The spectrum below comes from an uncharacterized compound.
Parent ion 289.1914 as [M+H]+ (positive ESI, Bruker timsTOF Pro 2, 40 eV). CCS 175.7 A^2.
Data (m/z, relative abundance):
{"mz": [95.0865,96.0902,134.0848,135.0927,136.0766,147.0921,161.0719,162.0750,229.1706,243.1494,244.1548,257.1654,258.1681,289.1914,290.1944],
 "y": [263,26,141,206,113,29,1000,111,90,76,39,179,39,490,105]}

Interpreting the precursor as [M+H]+ gives M = 289.1914 - 1.0073, i.e. 288.1841 Da.
Of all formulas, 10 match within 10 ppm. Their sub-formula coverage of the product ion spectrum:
C17H24N2O2 +1.2 ppm, 87%
C15H29O3P -4.5 ppm, 82%
C16H29ClO2 -5.2 ppm, 81%
Peak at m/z 136.0766: consistent with C8H10NO+ from C17H24N2O2, impossible for C15H29O3P.
Fragment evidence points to C17H24N2O2; deviation +1.2 ppm, 7 rings plus double bonds.
Fragments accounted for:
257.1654 C16H21N2O+, loss of methanol (CH4O)
243.1494 C15H19N2O+, loss of C2H6O
229.1706 C15H21N2+, loss of C2H4O2
161.0719 C9H9N2O+, loss of C8H16O
136.0766 C8H10NO+, loss of C9H15NO
135.0927 C8H11N2+, loss of C9H14O2
134.0848 C8H10N2+, loss of C9H15O2
95.0865 C7H11+, loss of C10H14N2O2
Output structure COCC1(C(=O)Nc2cnc3c(c2)CCC3)CCCCC1, formula C17H24N2O2.
